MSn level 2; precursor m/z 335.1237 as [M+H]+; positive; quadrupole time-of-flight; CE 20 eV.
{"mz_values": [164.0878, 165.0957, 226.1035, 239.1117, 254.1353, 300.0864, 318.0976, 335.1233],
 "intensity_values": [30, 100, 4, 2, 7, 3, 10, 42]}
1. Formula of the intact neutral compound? C17H19FN2O2S
2. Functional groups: aniline nitrogen; sulfonamide; benzene ring; aryl fluoride
3. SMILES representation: Cc1cc(F)cc2c1N(Cc1ccccc1S(N)(=O)=O)CCC2
